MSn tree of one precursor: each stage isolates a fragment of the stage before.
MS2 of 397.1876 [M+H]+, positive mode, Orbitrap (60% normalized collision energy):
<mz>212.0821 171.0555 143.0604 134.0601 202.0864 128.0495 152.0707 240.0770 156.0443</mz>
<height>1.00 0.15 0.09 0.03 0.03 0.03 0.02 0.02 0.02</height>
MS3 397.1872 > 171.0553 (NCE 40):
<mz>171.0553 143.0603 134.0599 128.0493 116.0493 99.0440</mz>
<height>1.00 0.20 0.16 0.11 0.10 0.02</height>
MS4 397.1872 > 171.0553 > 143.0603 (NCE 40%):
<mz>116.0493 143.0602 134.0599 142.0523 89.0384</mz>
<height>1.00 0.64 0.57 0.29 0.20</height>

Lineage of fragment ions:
C21H25N4O4+ -(C11H18N2O3)-> C10H7N2O+ -(CO)-> C9H7N2+
What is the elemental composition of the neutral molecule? C21H24N4O4. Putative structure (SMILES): CCOC(=O)C1CCCN(C(=O)Cn2ccc3ccc(-c4nnc(C)o4)cc32)C1. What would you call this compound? ETHYL 1-{2-[6-(5-METHYL-1,3,4-OXADIAZOL-2-YL)-1H-INDOL-1-YL]ACETYL}PIPERIDINE-3-CARBOXYLATE.
